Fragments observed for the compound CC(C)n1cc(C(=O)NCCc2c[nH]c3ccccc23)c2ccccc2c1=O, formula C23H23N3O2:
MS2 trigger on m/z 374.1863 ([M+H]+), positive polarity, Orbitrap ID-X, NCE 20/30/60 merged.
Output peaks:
INTENSE [above 30% of base peak]: m/z 172.039 [C10H6NO2+]; 214.086 [C13H12NO2+]
MODERATE [5-30%]: m/z 131.060; 144.044 [C9H6NO+]; 144.080 [C10H10N+]; 187.123 [C12H15N2+]
FAINT [below 5%]: m/z 89.038; 132.068; 162.055; 374.187 [C23H24N3O2+]
